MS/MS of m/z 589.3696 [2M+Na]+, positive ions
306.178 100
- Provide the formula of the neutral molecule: C14H25N3O3
- MS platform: Bruker timsTOF Pro 2
- Collision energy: stepped 20/40/60 eV
- CCS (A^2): 226.8
